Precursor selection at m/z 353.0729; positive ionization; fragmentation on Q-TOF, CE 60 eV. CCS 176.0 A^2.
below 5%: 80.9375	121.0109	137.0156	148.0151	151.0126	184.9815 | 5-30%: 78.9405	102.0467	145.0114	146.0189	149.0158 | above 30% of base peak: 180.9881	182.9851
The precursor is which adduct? [M+H]+. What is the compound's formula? C16H17ClN2O3S. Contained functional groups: ester, lactam, methoxy, tertiary amine, benzene ring, piperazine, thiophene. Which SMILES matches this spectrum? COC(=O)CC1C(=O)NCCN1Cc1sc2ccccc2c1Cl.
